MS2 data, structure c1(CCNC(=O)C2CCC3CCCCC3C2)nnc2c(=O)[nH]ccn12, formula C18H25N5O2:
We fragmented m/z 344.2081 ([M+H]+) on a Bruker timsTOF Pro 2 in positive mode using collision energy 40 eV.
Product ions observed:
>30%: 151.0623 [C6H7N4O+] / 163.0620 [C7H7N4O+] / 180.0888 [C7H10N5O+]. 5-30%: 81.0705 [C6H9+] / 95.0859 [C7H11+] / 111.0433 / 137.1332 [C10H17+]. <5%: 82.0405.
Ion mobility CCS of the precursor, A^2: 192.9
